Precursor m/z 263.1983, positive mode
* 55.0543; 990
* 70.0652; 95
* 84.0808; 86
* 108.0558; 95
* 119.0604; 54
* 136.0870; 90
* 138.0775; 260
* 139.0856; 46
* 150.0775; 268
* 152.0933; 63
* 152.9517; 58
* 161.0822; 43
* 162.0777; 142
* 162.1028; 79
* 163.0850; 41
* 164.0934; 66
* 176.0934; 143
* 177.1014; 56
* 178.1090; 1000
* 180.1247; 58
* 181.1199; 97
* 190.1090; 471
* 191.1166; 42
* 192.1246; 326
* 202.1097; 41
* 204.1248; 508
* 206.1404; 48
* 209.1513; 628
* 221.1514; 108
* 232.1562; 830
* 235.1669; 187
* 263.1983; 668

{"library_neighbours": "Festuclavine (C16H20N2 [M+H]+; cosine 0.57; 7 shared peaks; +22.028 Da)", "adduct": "[M+H]+", "formula": "C13H22N6", "neutral_losses": "CH5N (methylamine) to 232.1562", "groups": "secondary amine; pyrrolidine; pyrimidine", "smiles": "CNC1CCN(c2cc(NCC3CC3)nc(N)n2)C1", "name": "Adriforant", "instrument": "Orbitrap ID-X", "collision_energy": "NCE 45%"}
